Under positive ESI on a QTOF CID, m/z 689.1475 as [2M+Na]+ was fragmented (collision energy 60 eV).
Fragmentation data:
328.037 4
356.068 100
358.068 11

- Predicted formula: C15H15N3O4S
